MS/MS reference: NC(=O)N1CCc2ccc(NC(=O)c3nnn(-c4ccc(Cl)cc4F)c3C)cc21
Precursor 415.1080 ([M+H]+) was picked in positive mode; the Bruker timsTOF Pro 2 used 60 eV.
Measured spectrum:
m/e: 116.050 128.991 135.048 143.006 143.060 149.064 153.045 156.002 156.999 169.076 170.017 171.093 182.017 199.087 210.013
relative abundance: 6 21 8 6 6 5 6 27 7 6 100 9 17 8 9
assignment: [C8H6N+] [C6H3ClF+] - - [C9H7N2+] - - - - - - - - - -
